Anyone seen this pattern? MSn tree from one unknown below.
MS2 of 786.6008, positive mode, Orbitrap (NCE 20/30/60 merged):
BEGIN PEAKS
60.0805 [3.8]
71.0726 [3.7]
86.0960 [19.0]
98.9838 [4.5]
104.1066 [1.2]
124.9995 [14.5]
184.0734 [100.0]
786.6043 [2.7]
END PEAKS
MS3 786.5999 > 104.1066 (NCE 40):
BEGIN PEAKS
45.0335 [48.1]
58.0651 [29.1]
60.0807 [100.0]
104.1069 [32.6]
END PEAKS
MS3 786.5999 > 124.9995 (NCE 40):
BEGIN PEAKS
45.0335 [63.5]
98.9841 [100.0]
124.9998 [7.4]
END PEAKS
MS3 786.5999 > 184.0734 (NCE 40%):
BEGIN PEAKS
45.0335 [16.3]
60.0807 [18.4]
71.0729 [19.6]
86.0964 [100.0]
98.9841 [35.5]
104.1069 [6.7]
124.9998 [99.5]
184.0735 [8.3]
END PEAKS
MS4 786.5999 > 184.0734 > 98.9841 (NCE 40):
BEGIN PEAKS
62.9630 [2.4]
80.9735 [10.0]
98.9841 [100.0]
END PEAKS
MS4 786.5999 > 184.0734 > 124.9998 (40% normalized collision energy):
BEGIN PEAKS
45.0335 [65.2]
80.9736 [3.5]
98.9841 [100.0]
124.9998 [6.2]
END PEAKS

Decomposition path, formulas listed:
C44H85NO8P+ -(C39H71O7P)-> C5H14NO+
C44H85NO8P+ -(C42H79NO4)-> C2H6O4P+
C44H85NO8P+ -(C39H70O4)-> C5H15NO4P+ -(C5H11N)-> H4O4P+
C44H85NO8P+ -(C39H70O4)-> C5H15NO4P+ -(C3H9N)-> C2H6O4P+
1. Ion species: [M]+
2. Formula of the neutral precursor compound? C44H85NO8P+
3. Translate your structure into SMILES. CCCCCCCCC=CCCCCCCCC(=O)OCC(COP(=O)(O)OCC[N+](C)(C)C)OC(=O)CCCCCCCC=CCCCCCCCC
